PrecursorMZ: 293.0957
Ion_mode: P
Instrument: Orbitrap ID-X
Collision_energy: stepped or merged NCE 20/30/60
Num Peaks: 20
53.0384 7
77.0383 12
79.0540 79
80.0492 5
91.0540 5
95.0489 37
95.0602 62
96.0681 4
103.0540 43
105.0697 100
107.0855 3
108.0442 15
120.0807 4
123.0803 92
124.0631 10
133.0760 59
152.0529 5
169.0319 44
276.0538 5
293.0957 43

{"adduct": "[M+H]+", "formula": "C14H16N2O3S", "smiles": "Cc1ccc(S(=O)(=O)Nc2nocc2C2CC2)cc1C"}
